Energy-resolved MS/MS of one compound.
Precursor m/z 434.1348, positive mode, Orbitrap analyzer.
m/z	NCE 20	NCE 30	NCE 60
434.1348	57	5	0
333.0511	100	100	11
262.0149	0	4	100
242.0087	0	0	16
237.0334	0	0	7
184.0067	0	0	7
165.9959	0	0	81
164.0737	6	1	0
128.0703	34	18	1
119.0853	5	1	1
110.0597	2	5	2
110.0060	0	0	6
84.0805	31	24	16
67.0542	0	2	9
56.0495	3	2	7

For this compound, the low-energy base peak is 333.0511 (C13H12F3N2O3S+) and the high-energy base peak is 262.0149 (C10H7F3NO2S+).
The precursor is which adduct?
[M+H]+
Determine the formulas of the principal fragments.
333.0511 C13H12F3N2O3S+; 262.0149 C10H7F3NO2S+; 128.0703 C6H10NO2+; 84.0805 C5H10N+
Formula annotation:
C18H22F3N3O4S
What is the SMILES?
CCn1c(=O)c2c(C)c(C(=O)N3CCC(O)CC3)sc2n(CCC(F)(F)F)c1=O
